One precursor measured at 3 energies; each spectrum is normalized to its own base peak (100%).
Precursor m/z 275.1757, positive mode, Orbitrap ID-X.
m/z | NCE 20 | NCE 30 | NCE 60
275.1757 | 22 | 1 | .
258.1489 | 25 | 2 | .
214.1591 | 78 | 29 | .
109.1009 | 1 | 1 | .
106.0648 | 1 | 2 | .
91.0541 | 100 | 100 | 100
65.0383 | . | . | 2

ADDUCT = [M+H]+
FRAGMENTS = 258.1489 C16H20NO2+; 214.1591 C15H20N+; 91.0541 C7H7+
FORMULA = C16H22N2O2
SMILES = NC12CCCC(NC(=O)OCc3ccccc3)(CC1)C2
